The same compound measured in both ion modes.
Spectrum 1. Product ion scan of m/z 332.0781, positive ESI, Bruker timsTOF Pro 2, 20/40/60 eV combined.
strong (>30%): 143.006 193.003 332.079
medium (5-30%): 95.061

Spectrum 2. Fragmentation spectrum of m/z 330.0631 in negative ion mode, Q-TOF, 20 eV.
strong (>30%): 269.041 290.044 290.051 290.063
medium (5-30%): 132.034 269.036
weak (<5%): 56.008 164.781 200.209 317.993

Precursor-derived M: 331.0708 from 332.0781 as [M+H]+, 331.0704 from 330.0631 as [M-H]-.
Q: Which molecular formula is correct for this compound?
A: C14H13ClF3N3O
Q: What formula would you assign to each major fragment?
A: from the [M-H]- precursor, 290.051 C14H10ClFN3O-
Q: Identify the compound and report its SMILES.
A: Cn1cc(CC(=O)NC(c2ccc(Cl)cc2)C(F)(F)F)cn1
